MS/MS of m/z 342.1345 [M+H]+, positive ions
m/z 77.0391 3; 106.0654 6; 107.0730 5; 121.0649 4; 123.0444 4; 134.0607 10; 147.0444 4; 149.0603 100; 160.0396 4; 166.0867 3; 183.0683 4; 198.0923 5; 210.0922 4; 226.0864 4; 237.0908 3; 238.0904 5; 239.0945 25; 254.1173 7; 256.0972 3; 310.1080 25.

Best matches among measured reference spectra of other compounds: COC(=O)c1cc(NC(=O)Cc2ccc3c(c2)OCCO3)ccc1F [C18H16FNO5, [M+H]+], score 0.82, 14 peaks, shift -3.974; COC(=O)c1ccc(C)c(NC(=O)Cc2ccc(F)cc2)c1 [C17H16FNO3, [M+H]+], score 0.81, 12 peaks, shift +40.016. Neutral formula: C19H19NO5. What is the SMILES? Cc1ccc(C(=O)OC)cc1NC(=O)Cc1ccc2c(c1)OCCO2. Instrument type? Bruker timsTOF Pro 2. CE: 40 eV. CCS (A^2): 185.4.
